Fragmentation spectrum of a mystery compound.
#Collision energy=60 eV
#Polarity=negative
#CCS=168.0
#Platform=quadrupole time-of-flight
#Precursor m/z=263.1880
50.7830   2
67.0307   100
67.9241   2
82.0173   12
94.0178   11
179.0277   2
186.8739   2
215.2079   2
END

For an [M-H]- ion, the uncharged species has mass 263.1880 + 1.0073 = 264.1953 Da.
Filtering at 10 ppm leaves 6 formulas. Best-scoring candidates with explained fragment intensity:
C14H24N4O +1.0 ppm, 92%
C11H25FN4O2 -3.3 ppm, 74%
C12H29N2O2P -5.3 ppm, 0%
C13H28O5 +6.1 ppm, 0%
C7H21FN10 +6.8 ppm, 74%
Final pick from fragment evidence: C14H24N4O, at +1.0 ppm, RDBE 5.
Explaining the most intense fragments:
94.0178 C4H2N2O-, loss of C10H21N2
67.0307 C3H3N2-, loss of C11H20N2O
Result: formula C14H24N4O, SMILES n1ccc(C(=O)NCCNC(CCC)C2CCC2)[nH]1
